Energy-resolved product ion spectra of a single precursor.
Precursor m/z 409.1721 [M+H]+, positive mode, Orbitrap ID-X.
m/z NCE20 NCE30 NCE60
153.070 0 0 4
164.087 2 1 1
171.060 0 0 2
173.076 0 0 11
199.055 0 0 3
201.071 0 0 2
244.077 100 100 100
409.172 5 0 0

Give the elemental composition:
C24H22F2N2O2
SMILES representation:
NC(=O)c1ccc(Oc2ccc(CN3CCCC3c3cccc(F)c3)cc2)c(F)c1
